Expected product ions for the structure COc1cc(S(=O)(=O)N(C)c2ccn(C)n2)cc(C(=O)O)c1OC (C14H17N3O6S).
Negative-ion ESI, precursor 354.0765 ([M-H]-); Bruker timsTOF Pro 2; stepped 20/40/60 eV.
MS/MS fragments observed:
174.035:100 171.012:84 110.073:71 95.049:47 141.002:25 280.076:23 170.004:8 216.114:7 265.053:7 107.051:6 201.023:6 200.040:6
